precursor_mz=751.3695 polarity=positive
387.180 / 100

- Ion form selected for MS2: [2M+Na]+
- Molecule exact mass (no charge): 364.1899
- Based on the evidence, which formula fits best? C21H24N4O2
- Product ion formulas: 387.180 C21H24N4NaO2+
- Instrument: Bruker timsTOF Pro 2
- Collision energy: 40 eV
- Collision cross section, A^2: 268.2
